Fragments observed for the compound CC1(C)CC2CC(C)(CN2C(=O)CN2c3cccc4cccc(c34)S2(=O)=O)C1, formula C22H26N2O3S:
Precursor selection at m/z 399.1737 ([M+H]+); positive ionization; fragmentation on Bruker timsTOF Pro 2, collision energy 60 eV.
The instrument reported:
M/Z	Int.
127.0546	100
218.0279	92
154.0656	89
173.0303	34
95.0861	26
81.0701	15
172.0226	10
170.0607	6
79.0543	6
82.0653	4
201.0248	4
93.0700	4
109.1022	3
121.1018	3
77.0388	2
137.1331	2
Ion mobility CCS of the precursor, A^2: 192.2
